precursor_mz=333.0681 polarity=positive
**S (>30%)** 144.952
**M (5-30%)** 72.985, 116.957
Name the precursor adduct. [M+H]+. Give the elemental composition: C13H17ClN2O4S. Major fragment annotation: 144.952 C5H2ClOS+; 116.957 C4H2ClS+. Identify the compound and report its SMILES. CN(CC(=O)O)CC1CN(C(=O)c2ccc(Cl)s2)CCO1. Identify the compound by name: 2-({[4-(5-chlorothiophene-2-carbonyl)morpholin-2-yl]methyl}(methyl)amino)acetic acid. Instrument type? Bruker timsTOF Pro 2. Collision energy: 60 eV. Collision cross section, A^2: 170.3.
